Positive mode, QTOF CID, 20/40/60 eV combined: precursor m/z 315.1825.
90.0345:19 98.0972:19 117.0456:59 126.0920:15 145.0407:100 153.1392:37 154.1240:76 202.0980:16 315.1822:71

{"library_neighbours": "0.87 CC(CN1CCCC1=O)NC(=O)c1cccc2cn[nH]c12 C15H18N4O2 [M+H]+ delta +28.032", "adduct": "[M+H]+", "neutral_mass": "314.1743", "formula": "C17H22N4O2", "fragments": "202.0980 C11H12N3O+, 154.1240 C9H16NO+, 153.1392 C9H17N2+, 145.0407 C8H5N2O+, 126.0920 C7H12NO+, 117.0456 C7H5N2+, 98.0972 C6H12N+", "groups": "amide; lactam; benzene ring; pyrazole", "smiles": "O=C(NCCCN1CCCCCC1=O)c1cccc2[nH]ncc12"}
